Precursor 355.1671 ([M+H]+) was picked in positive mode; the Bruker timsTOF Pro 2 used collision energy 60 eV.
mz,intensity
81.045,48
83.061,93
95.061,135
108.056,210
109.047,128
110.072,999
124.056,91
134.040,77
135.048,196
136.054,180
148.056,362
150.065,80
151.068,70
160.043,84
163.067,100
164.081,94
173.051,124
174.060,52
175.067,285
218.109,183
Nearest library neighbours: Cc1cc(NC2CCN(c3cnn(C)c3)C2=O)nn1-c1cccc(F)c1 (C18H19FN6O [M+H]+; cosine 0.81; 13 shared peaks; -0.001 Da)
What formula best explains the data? C18H19FN6O
2D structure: Cc1cc(F)ccc1-n1ccc(NC2CCN(c3cnn(C)c3)C2=O)n1
